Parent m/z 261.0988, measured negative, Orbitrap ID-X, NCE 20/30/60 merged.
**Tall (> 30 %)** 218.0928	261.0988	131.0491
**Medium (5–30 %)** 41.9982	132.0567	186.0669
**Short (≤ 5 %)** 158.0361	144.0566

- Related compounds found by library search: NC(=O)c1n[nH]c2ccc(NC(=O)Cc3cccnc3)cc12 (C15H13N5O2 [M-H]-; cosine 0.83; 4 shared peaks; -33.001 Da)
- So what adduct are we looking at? [M-H]-
- Molecular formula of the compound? C12H14N4O3
- What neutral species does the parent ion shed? CHNO (isocyanic acid) to 218.0928
- Putative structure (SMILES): COCCC(=O)Nc1ccc2[nH]nc(C(N)=O)c2c1
